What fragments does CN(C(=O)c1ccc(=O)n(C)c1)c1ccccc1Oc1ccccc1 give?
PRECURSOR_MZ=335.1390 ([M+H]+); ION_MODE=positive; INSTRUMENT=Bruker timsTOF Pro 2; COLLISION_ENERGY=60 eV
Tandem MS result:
80.0507 [696] [C5H6N+]  95.0137 [544]  108.0454 [817] [C6H6NO+]  109.0529 [1000] [C6H7NO+]  115.0552 [169]  130.0658 [204]  131.0729 [161]  136.0402 [798] [C7H6NO2+]  138.0557 [202] [C7H8NO2+]  154.0654 [151] [C11H8N+]  156.0813 [147] [C11H10N+]  158.0608 [174]  159.0685 [144]  184.0619 [337]  184.0762 [387] [C12H10NO+]  198.0815 [293] [C12H10N2O+]  212.0584 [218] [C12H8N2O2+]  213.1031 [176] [C13H13N2O+]  227.0822 [774] [C13H11N2O2+]  241.0977 [247] [C14H13N2O2+]
CCS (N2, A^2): 176.8
